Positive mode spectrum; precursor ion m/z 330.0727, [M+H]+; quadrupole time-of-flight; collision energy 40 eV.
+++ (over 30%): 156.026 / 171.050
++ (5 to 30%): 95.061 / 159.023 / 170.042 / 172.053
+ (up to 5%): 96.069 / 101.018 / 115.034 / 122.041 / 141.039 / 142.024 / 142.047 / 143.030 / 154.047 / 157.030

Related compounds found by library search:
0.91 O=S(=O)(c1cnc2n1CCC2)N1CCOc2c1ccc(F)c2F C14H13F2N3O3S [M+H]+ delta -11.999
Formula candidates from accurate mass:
C15H17ClFNO2S (+0.5 ppm), C11H7F4N7O (+1.8 ppm), C13H13F2N3O3S (+2.6 ppm), C10H18Cl2FN5S (+3.1 ppm), C15H12ClN5O2 (-7.7 ppm); 82 CHNOPSFCl formulas within 10 ppm
MolecularFormula:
C13H13F2N3O3S
Which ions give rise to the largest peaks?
170.042 C8H6F2NO+; 156.026 C7H4F2NO+; 95.061 C5H7N2+
Double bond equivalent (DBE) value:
8
Assigned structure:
O=S(=O)(c1cn(C)c(C)n1)N1CCOc2c(F)ccc(F)c21
